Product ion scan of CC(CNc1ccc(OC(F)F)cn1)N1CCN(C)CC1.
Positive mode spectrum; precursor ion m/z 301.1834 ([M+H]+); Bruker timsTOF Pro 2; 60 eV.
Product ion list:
Big peaks, >30%: 110.0477 [C5H6N2O+]	151.0868 [C8H11N2O+]	160.0447 [C6H6F2N2O+]
Mid-size peaks, 5-30%: 109.0397 [C5H5N2O+]	185.0523 [C8H7F2N2O+]	201.0836 [C9H11F2N2O+]	135.0555 [C7H7N2O+]	123.0555 [C6H7N2O+]	94.0289 [C5H4NO+]	134.0840 [C8H10N2+]	81.0446 [C4H5N2+]	82.0524 [C4H6N2+]	173.0525 [C7H7F2N2O+]	144.0255 [C6H4F2NO+]	133.0762 [C8H9N2+]	119.0602 [C7H7N2+]	70.0648 [C4H8N+]	122.0838 [C7H10N2+]	98.0964 [C6H12N+]
Small peaks, <5%: 150.0784 [C8H10N2O+]
